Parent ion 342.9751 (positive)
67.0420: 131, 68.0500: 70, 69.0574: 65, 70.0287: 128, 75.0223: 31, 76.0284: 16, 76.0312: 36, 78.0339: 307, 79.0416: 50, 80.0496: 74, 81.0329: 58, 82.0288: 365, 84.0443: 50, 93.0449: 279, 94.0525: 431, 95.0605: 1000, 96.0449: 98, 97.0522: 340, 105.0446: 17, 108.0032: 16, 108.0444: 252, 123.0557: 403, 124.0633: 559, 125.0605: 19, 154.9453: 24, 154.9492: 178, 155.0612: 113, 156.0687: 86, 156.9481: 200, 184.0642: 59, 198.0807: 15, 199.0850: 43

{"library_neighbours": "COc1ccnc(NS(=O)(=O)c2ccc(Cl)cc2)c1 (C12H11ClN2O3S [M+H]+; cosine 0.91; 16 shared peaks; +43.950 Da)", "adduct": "[M+H]+", "formula": "C12H11BrN2O3S", "smiles": "COc1ccnc(NS(=O)(=O)c2ccccc2Br)c1", "instrument": "Bruker timsTOF Pro 2", "collision_energy": "60 eV", "ccs": "160.8"}
